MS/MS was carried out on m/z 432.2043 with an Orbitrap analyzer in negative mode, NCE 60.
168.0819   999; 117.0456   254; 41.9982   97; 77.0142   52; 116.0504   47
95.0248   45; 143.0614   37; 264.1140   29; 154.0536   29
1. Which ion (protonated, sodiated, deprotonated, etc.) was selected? [M-H]-
2. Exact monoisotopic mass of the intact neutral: 433.2114
3. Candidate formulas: C24H27N5O3 (+0.4 ppm), C24H35NO2S2 (+1.5 ppm), C20H36Cl2F3NO (-2.4 ppm); 56 CHNOPSFCl formulas within 5 ppm
4. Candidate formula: C24H27N5O3
5. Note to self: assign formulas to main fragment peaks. 168.0819 C12H10N-, 77.0142 C4HN2-, 41.9982 CNO-
6. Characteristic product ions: 41.9982 = cyanate
7. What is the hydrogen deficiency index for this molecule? 14
8. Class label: Pyrimidines and pyrimidine derivatives
9. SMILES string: N(O)C(=O)CCCCCCNC(=O)c1cnc(N(c2ccccc2)c2ccccc2)nc1
